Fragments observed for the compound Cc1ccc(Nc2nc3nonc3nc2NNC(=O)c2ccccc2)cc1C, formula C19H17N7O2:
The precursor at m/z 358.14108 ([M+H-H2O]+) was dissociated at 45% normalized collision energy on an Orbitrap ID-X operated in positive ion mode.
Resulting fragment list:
intense (> 30 %) at m/z 313.11969 210.07686 275.12857 237.08763 144.05528.
moderate (5–30 %) at m/z 104.04903 300.12399 327.13547 157.07568 145.07584 126.09096 171.06576 118.06493 302.14008 171.07982 286.12152.
